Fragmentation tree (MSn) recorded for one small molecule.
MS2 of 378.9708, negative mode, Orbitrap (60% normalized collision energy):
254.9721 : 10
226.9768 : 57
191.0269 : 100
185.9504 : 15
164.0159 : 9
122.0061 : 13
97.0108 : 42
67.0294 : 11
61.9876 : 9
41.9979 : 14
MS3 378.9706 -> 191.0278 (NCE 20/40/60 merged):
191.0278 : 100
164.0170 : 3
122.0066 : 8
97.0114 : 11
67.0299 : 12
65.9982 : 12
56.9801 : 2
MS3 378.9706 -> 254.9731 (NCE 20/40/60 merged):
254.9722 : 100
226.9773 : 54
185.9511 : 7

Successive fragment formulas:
C16H9Cl2N2O3S- -(C6H4OS)-> C10H5Cl2N2O2-
1. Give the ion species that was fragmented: [M-H]-
2. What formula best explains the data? C16H10Cl2N2O3S
3. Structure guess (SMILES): Cc1cc(C(=O)NN=Cc2coc3c(Cl)cc(Cl)cc3c2=O)cs1
4. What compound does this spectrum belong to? N'-[(6,8-dichloro-4-oxo-4H-chromen-3-yl)methylene]-5-methyl-3-thiophenecarbohydrazide
